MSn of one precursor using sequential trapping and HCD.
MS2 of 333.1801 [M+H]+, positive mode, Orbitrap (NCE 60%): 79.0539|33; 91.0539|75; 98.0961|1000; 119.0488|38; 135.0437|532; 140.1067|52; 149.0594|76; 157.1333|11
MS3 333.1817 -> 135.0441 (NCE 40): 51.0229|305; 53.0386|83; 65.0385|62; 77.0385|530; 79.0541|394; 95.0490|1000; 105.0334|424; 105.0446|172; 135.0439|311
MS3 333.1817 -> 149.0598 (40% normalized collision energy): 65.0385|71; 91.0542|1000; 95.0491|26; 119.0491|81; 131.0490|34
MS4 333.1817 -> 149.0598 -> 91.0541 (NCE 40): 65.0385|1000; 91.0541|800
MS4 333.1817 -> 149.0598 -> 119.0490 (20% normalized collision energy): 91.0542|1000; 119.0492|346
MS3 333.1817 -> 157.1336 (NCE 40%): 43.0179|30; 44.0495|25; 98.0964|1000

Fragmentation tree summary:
C18H25N2O4+ -(C10H18N2O2)-> C8H7O2+
C18H25N2O4+ -(C9H16N2O2)-> C9H9O2+ -(C2H2O2)-> C7H7+
C18H25N2O4+ -(C9H16N2O2)-> C9H9O2+ -(CH2O)-> C8H7O+
C18H25N2O4+ -(C10H8O3)-> C8H17N2O+
Formula	C18H24N2O4
Smiles	CC(=O)N1CCC(CNC(=O)CCc2cccc3c2OCO3)CC1
